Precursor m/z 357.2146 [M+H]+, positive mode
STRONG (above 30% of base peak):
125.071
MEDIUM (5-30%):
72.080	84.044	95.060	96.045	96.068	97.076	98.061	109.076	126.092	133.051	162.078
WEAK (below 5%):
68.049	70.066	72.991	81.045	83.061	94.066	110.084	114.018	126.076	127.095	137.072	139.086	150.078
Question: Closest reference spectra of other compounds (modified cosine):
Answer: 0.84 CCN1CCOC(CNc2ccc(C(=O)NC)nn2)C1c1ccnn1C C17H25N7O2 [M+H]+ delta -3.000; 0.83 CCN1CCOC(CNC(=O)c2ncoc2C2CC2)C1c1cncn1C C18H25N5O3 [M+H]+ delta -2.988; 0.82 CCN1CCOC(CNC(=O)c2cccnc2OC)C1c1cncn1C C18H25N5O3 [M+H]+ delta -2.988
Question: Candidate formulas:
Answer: C17H24N8O (0.0 ppm), C16H31ClF2N2O2 (+8.7 ppm), C14H34ClN4O2P (-9.7 ppm); 37 CHNOPSFCl formulas within 10 ppm
Question: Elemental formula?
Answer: C17H24N8O
Question: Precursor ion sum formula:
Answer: C17H25N8O+
Question: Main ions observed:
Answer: 133.051 C6H5N4+, 126.092 C7H12NO+, 125.071 C6H9N2O+
Question: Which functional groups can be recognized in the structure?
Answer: tertiary amine, morpholine, imidazole, pyrazole, pyrimidine
Question: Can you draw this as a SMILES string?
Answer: CCN1CCOC(CNc2ncnc3c2cnn3C)C1c1cncn1C
Question: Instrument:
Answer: Bruker timsTOF Pro 2
Question: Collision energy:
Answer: 60 eV
Question: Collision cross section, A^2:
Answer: 181.5
